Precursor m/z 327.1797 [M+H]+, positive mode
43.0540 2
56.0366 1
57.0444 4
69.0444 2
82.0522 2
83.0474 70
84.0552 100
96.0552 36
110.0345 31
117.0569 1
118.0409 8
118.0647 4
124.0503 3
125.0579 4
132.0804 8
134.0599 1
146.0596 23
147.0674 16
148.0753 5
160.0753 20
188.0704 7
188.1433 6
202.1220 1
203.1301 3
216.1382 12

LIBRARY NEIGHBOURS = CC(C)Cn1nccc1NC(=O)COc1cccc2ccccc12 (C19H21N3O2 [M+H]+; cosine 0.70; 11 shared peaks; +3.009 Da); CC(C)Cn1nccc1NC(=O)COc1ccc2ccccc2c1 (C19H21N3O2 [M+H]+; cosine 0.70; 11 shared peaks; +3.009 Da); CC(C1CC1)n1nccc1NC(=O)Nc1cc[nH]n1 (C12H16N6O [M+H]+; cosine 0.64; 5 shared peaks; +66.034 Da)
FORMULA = C18H22N4O2
FRAGMENTS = 216.1382 C14H18NO+, 160.0753 C10H10NO+, 146.0596 C9H8NO+, 132.0804 C9H10N+, 110.0345 C4H4N3O+, 96.0552 C4H6N3+, 84.0552 C3H6N3+, 83.0474 C3H5N3+
RDBE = 10
SMILES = c1ccc(OCC(=O)Nc2ncc[nH]2)c2ccn(CCC(C)C)c12
INSTRUMENT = Orbitrap ID-X
COLLISION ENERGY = NCE 60
